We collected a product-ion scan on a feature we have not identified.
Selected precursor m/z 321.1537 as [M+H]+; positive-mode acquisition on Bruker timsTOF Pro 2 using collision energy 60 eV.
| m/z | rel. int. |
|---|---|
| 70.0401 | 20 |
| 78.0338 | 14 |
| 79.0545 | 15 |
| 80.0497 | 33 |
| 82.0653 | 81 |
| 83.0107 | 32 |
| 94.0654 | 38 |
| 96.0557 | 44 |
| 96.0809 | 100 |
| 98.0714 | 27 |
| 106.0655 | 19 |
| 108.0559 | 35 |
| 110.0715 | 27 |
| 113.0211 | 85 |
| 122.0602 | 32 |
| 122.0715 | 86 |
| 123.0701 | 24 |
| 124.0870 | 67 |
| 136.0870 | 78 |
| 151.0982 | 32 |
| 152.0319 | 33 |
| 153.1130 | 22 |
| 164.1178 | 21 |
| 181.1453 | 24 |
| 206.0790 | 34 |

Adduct [M+H]+ -> M = 321.1537 - 1.0073 = 320.1464 Da
Formula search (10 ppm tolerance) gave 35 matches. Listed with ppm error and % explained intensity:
C13H19F3N4O2 +1.3 ppm, 100%
C11H16N10O2 +2.0 ppm, 98%
C11H24N6OS2 +3.5 ppm, 100%
C12H21FN4O5 -9.9 ppm, 100%
NOTE: C13H19F3N4O2 and C11H24N6OS2 tie on coverage -> reporting C13H19F3N4O2 (+1.3 ppm, RDBE 5)
Main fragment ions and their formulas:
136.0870 C7H10N3+, loss of C6H10F3NO2
124.0870 C6H10N3+, loss of C7H10F3NO2
122.0715 C6H8N3+, loss of C7H12F3NO2
113.0211 C3H4F3O+, loss of C10H16N4O
108.0559 C5H6N3+, loss of C8H14F3NO2
96.0809 C6H10N+, loss of C7H10F3N3O2
96.0557 C4H6N3+, loss of C9H14F3NO2
94.0654 C6H8N+, loss of C7H12F3N3O2
82.0653 C5H8N+, loss of C8H12F3N3O2
Substructure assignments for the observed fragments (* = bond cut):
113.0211 *COCC(F)(F)F
108.0559 *C(*)c1nncn1CC
96.0557 *c1nncn1CC
82.0653 *C1CCN(*)CC1
The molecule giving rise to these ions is CCn1cnnc1C1CCN(C(=O)COCC(F)(F)F)CC1 (C13H19F3N4O2).
